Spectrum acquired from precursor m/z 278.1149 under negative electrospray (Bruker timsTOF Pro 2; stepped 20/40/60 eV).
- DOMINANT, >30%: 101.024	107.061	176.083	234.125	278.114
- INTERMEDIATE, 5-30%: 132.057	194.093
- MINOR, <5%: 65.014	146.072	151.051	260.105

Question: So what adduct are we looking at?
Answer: [M-H]-
Question: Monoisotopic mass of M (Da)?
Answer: 279.1219
Question: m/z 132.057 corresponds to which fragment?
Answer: C7H6N3-
Question: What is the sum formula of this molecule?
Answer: C13H17N3O4
Question: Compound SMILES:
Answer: O=C(O)CC1COCCN1C(=O)c1cc(C2CC2)[nH]n1
Question: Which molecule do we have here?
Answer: 2-[4-(5-cyclopropyl-1H-pyrazole-3-carbonyl)morpholin-3-yl]acetic acid
